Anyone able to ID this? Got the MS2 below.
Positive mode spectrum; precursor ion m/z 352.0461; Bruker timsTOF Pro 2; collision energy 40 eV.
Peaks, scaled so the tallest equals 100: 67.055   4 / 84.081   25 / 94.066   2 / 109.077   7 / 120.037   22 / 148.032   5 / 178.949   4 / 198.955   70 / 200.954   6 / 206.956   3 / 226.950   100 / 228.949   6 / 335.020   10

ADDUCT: [M+H]+
FORMULA: C15H15BrFN3O
GROUPS: primary amine; benzene ring; aryl fluoride; aryl bromide
NAME: 1-{5-[2-(5-bromo-2-fluorophenyl)ethenyl]-1,2,4-oxadiazol-3-yl}cyclopentan-1-amine
SMILES: NC1(c2noc(C=Cc3cc(Br)ccc3F)n2)CCCC1
